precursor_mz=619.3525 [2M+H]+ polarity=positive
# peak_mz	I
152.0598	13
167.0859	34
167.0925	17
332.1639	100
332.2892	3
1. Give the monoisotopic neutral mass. 309.1729
2. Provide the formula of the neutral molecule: C20H23NO2
3. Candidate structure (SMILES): O=C(COC(c1ccccc1)c1ccccc1)NC1CCCC1
4. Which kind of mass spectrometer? Bruker timsTOF Pro 2
5. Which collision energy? 40 eV
6. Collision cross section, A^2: 254.0
